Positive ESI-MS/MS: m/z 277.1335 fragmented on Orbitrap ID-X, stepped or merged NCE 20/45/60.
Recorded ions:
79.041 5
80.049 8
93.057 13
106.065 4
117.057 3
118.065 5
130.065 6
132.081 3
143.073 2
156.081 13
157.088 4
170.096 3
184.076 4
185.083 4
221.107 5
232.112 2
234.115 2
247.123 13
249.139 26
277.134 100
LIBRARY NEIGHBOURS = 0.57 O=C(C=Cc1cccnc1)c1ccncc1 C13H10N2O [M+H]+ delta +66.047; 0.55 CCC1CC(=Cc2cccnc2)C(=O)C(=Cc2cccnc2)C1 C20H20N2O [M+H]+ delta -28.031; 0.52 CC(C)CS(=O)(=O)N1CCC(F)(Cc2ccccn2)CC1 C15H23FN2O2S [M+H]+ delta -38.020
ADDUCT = [M+H]+
CANDIDATE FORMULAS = C18H16N2O (-0.1 ppm), C10H20N4O3S (+2.2 ppm), C15H17FN2O2 (-4.3 ppm), C13H16F4N2 (+4.6 ppm), C6H19F2N6O2P (-4.7 ppm); 9 CHNOPSFCl formulas within 5 ppm
FORMULA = C18H16N2O
FRAGMENTS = 249.139 C17H17N2+, 247.123 C17H15N2+, 221.107 C15H13N2+, 156.081 C11H10N+, 130.065 C9H8N+, 118.065 C8H8N+, 80.049 C5H6N+, 79.041 C5H5N+
RDBE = 12
CLASS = Organoheterocyclic compounds > Pyridines and derivatives
NAME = SC66
SMILES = c1cc(C=C2CCCC(=Cc3ccncc3)C2=O)ccn1
